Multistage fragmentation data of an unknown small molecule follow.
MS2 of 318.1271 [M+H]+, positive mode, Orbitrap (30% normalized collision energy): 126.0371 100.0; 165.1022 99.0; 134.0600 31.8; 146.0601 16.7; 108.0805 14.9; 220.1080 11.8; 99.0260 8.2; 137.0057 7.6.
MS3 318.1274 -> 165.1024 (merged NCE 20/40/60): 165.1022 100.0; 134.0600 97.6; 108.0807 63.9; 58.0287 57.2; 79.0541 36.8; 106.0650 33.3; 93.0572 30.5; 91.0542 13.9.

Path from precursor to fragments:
C16H20N3O2S+ -(C7H7NOS)-> C9H13N2O+
Q: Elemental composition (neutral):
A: C16H19N3O2S
Q: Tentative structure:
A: CNC(=O)c1ccc(NC(=O)C(N)Cc2cccs2)c(C)c1
